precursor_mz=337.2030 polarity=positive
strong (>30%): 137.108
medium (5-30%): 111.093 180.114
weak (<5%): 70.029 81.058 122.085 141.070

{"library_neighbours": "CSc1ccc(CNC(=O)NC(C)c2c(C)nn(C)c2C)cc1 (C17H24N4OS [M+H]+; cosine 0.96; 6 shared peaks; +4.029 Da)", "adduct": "[M+H]+", "candidate_formulas": "C17H33FOS2 (+0.1 ppm), C20H24N4O (+2.1 ppm), C15H30FN2O3P (-6.2 ppm), C17H34ClO2P (-8.2 ppm), C13H29N4O4P (+9.2 ppm); 25 CHNOPSFCl formulas within 10 ppm", "formula": "C20H24N4O", "smiles": "Cc1nn(C)c(C)c1C(C)NC(=O)NCc1ccc2ccccc2c1", "name": "1-[(naphthalen-2-yl)methyl]-3-[1-(1,3,5-trimethyl-1H-pyrazol-4-yl)ethyl]urea", "instrument": "Bruker timsTOF Pro 2", "collision_energy": "40 eV", "ccs": "174.5"}
